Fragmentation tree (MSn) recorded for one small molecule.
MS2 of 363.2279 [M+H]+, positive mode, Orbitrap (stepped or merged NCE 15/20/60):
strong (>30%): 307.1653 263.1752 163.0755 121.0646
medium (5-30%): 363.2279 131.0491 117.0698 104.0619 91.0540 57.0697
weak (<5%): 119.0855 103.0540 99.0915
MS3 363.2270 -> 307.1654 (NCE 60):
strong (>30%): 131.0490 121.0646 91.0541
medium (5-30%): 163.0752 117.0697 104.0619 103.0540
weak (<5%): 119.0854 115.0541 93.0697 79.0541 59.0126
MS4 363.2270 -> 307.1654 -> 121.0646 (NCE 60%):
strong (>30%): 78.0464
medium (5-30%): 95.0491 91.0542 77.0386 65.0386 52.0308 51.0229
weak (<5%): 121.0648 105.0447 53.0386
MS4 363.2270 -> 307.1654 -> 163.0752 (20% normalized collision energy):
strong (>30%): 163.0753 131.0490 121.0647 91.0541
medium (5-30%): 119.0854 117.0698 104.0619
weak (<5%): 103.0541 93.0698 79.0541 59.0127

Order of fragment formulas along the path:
C20H31N2O4+ -(C4H8)-> C16H23N2O4+ -(C8H14N2O3)-> C8H9O+
C20H31N2O4+ -(C4H8)-> C16H23N2O4+ -(C6H12N2O2)-> C10H11O2+
Question: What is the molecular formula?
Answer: C20H30N2O4
Question: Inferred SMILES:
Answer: COC(=O)Cc1ccc(CN2CCN(C(=O)OC(C)(C)C)C(C)C2)cc1
